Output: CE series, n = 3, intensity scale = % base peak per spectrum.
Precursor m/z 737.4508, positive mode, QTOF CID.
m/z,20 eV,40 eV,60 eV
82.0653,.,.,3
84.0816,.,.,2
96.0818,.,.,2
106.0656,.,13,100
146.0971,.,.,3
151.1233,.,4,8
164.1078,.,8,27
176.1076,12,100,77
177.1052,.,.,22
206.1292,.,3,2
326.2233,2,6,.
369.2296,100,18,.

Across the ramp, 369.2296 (C21H29N4O2+) is the base peak at the low end and 106.0656 (C7H8N+) at the high end.
ADDUCT	[2M+H]+
FRAGMENTS	369.2296 C21H29N4O2+, 176.1076 C11H14NO+, 164.1078 C10H14NO+, 106.0656 C7H8N+
FORMULA	C21H28N4O2
SMILES	CC(C)C(=O)Nc1ccc(CNC(=O)N2CCC(n3cccc3)CC2)cc1
